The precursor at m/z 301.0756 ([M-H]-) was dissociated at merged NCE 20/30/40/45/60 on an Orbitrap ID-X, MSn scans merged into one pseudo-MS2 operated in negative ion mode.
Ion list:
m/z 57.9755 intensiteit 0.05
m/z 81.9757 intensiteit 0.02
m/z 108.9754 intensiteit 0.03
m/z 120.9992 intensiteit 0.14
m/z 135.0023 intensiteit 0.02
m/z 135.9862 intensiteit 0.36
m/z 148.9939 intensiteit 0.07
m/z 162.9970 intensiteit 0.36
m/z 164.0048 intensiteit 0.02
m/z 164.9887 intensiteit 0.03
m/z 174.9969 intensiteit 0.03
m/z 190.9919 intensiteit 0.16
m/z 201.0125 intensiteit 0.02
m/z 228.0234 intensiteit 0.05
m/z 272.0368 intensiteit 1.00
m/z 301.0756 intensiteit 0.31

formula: C14H14N4O2S
fragments: 272.0368 C12H8N4O2S-; 190.9919 C8H3N2O2S-; 162.9970 C7H3N2OS-
groups: amide; benzene ring; pyrazole; thiazole
smiles: CCOc1ccc2nc(NC(=O)c3ccnn3C)sc2c1
